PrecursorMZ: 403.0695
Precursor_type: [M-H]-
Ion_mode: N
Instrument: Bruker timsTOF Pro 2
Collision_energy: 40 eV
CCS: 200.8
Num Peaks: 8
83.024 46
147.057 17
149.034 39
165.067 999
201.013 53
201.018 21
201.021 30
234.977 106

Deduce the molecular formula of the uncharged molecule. C20H18ClFN2O2S. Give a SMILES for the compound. O=C1CC2(CN1)CC(NC(=O)c1c(F)cccc1Sc1ccc(Cl)cc1)C2. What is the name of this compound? 2-[(4-chlorophenyl)sulfanyl]-6-fluoro-N-{7-oxo-6-azaspiro[3.4]octan-2-yl}benzamide.
